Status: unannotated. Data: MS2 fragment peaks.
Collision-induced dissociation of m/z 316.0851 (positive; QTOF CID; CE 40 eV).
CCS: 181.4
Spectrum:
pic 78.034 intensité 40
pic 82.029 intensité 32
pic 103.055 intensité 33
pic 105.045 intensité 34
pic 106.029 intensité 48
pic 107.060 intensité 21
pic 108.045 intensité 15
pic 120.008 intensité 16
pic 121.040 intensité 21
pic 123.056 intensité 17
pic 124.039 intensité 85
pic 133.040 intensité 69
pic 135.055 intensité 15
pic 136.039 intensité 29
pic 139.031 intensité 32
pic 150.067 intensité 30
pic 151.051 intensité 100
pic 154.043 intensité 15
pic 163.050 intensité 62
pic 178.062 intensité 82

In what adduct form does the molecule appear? [M+H]+. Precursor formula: C16H15ClN3O2+. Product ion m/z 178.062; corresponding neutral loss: C8H7Cl. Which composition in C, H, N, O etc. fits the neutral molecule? C16H14ClN3O2. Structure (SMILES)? Cc1noc2ncc(C(=O)NC(C)c3ccc(Cl)cc3)cc12.
